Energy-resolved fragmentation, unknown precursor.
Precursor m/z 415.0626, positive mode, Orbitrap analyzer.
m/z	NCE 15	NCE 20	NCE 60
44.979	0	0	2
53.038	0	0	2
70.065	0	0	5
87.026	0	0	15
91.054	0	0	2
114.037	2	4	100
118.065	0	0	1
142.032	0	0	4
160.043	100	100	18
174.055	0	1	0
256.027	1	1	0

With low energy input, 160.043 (C6H10NO2S+) is the prominent product ion; with high energy input, 114.037 (C5H8NS+) is.
{"adduct": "[M+H]+", "fragments": "160.043 C6H10NO2S+, 114.037 C5H8NS+, 87.026 C4H7S+", "formula": "C16H18N2O7S2", "smiles": "CC1(C)SC2C(NC(=O)C(c3ccccc3)S(=O)(=O)O)C(=O)N2C1C(=O)O", "name": "Sulbenicillin"}
